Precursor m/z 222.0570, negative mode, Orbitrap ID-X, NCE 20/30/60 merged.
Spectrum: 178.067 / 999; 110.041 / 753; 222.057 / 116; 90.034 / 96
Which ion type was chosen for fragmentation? [M-H]-
Which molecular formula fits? C11H10FNO3
Tentative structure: O=C(O)C1(C(=O)Nc2cccc(F)c2)CC1
